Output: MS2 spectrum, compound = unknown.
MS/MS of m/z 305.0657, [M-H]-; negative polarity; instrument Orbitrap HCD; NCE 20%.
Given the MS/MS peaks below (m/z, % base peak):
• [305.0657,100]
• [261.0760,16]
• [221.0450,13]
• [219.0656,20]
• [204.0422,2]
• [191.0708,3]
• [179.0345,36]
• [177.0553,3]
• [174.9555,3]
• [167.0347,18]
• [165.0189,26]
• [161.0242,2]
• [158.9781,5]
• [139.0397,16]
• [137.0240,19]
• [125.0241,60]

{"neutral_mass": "306.0740", "precursor_ion": "C15H13O7-", "fragments": "179.0345 C9H7O4-; 165.0189 C8H5O4-; 125.0241 C6H5O3-", "formula": "C15H14O7", "rdbe": "9", "class": "Flavonoids / Flavans", "np_class": "Shikimates and Phenylpropanoids / Flavonoids", "groups": "phenol; alcohol; benzene ring", "smiles": "Oc1cc(O)c2c(c1)OC(c1cc(O)c(O)c(O)c1)C(O)C2", "name": "(-)-Epigallocatechin"}
